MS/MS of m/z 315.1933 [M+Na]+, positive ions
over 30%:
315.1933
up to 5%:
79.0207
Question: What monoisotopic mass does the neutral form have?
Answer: 292.2038
Question: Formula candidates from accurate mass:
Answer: C18H28O3 (+0.8 ppm), C15H29FO4 (-3.1 ppm), C13H29ClN4O (+3.7 ppm), C12H29N4O2P (+4.3 ppm); 6 CHNOPSFCl formulas within 5 ppm
Question: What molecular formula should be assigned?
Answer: C18H28O3
Question: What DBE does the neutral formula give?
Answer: 5
Question: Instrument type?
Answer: Orbitrap ID-X
Question: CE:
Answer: NCE 20%
